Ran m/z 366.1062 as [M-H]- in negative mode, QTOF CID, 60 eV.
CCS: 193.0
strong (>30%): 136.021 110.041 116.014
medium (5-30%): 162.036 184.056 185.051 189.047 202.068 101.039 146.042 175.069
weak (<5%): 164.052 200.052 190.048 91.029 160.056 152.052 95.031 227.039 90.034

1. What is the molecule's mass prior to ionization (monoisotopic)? 367.1132
2. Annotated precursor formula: C20H14F2N3O2-
3. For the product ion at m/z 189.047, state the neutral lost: C10H8FNO
4. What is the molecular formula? C20H15F2N3O2
5. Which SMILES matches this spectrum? c1cc(=O)n(-c2ccc(F)cc2)nc1C(=O)NC1CC1c1cccc(F)c1
6. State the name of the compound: 1-(4-fluorophenyl)-N-[2-(3-fluorophenyl)cyclopropyl]-6-oxo-1,6-dihydropyridazine-3-carboxamide
